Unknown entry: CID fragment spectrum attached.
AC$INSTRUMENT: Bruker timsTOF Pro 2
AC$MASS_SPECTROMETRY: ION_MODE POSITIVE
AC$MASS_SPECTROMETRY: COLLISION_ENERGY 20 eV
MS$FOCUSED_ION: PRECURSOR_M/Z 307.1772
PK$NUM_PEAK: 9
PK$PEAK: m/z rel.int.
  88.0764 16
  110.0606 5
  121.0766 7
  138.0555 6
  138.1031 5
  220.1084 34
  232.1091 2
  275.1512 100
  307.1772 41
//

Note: [M+H]+ assumed; M = 307.1772 - 1.0073 = 306.1699 Da.
Against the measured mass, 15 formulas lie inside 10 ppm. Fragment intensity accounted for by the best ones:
C15H22N4O3 +2.4 ppm, 100%
C10H23ClN8O +5.2 ppm, 96%
C9H23N8O2P +5.8 ppm, 100%
Tie-break: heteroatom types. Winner C15H22N4O3 (+2.4 ppm, RDBE 7); runner-up C9H23N8O2P needs more element kinds.
Peak-by-peak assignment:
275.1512 C14H19N4O2+, loss of methanol (CH4O)
220.1084 C11H14N3O2+, loss of C4H9NO
138.0555 C7H8NO2+, loss of C8H15N3O
121.0766 C7H9N2+, loss of C8H14N2O3
88.0764 C4H10NO+, loss of C11H13N3O2
So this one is 1-(2-methoxyethyl)-4-[3-(4-methyl-1H-pyrazol-1-yl)azetidine-1-carbonyl]pyrrolidin-2-one, C15H22N4O3, with SMILES COCCN1CC(C(=O)N2CC(n3cc(C)cn3)C2)CC1=O.
